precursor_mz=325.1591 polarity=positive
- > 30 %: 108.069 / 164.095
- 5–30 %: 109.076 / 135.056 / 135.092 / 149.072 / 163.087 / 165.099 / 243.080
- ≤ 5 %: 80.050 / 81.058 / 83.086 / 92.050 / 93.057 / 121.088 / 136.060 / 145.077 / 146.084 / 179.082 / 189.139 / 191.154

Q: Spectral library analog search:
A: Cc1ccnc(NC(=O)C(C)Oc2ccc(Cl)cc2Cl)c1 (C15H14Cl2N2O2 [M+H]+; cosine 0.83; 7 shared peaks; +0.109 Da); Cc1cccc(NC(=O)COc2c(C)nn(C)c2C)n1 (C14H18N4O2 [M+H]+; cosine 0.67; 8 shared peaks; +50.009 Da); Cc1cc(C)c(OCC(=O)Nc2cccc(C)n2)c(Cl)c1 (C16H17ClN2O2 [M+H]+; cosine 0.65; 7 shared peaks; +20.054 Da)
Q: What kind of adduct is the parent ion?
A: [M+H]+
Q: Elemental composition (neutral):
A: C16H24N2O3S
Q: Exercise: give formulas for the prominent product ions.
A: 164.095 C9H12N2O+; 163.087 C9H11N2O+; 108.069 C6H8N2+
Q: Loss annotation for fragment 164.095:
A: C7H13O2S
Q: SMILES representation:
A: Cc1ccn(C(=O)C(C)S(C)(=O)=O)c(=NC2CCCCC2)c1
Q: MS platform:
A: Bruker timsTOF Pro 2
Q: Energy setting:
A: 40 eV
Q: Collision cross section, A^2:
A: 176.2
